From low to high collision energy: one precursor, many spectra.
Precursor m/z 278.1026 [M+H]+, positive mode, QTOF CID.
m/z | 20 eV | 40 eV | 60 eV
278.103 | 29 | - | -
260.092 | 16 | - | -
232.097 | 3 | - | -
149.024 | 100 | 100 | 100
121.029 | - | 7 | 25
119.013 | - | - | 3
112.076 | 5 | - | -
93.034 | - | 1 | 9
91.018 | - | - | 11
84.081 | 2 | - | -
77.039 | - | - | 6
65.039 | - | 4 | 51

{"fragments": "260.092 C14H14NO4+; 149.024 C8H5O3+; 121.029 C7H5O2+; 91.018 C6H3O+; 65.039 C5H5+", "formula": "C14H15NO5", "smiles": "C1CC(C(=O)O)CN(C(=O)c2cccc3c2OCO3)C1"}
